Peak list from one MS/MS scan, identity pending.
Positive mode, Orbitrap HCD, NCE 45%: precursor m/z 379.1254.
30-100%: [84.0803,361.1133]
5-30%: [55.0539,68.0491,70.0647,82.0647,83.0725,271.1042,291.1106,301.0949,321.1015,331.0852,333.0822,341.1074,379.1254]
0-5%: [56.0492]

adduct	[M+H]+
neutral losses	H2O (water) to 361.1133
formula	C17H16F6N2O
rdbe	8
name	mefloquine
smiles	OC(c1cc(C(F)(F)F)nc2c(C(F)(F)F)cccc12)C1CCCCN1
